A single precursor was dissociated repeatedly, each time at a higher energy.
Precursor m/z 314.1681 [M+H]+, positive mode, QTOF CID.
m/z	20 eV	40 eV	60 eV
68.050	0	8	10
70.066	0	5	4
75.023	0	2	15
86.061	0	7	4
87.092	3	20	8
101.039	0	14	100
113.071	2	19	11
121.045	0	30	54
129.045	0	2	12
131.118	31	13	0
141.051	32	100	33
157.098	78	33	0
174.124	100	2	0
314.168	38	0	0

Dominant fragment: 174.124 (C7H16N3O2+) at low energy, 101.039 (C8H5+) at high energy.
1. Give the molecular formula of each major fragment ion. 174.124 C7H16N3O2+, 157.098 C7H13N2O2+, 141.051 C8H7F2+, 131.118 C6H15N2O+, 121.045 C8H6F+, 113.071 C5H9N2O+, 101.039 C8H5+, 87.092 C4H11N2+
2. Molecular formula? C15H21F2N3O2
3. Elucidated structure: C1C(O)C(N(C)C)CN1C(=O)NC(C)c1ccc(F)cc1F
